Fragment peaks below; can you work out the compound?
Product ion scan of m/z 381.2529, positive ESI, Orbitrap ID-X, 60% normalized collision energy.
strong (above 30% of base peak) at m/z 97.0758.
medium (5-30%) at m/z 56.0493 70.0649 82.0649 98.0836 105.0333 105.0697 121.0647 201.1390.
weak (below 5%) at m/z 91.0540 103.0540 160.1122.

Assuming [M+H]+, what neutral mass results? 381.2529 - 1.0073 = 380.2456 Da.
There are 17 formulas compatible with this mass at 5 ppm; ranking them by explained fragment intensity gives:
C24H32N2O2 -2.0 ppm, 92%
C17H29FN8O +2.1 ppm, 92%
C21H33FN2O3 -5.0 ppm, 92%
Candidate C24H32N2O2 preferred (-2.0 ppm, RDBE 10); candidates such as C17H29FN8O achieve the same coverage only with more heteroatom kinds.
Diagnostic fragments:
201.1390 C13H17N2+, loss of C11H16O2
121.0647 C8H9O+, loss of C16H24N2O
105.0697 C8H9+, loss of C16H24N2O2
105.0333 C7H5O+, loss of C17H28N2O; benzoyl
98.0836 C5H10N2+, loss of C19H23O2
97.0758 C5H9N2+, loss of C19H24O2
82.0649 C5H8N+, loss of C19H25NO2
70.0649 C4H8N+, loss of C20H25NO2
56.0493 C3H6N+, loss of C21H27NO2
The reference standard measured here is Eprazinone, C24H32N2O2, CCOC(CN1CCN(CC(C)C(=O)c2ccccc2)CC1)c1ccccc1.
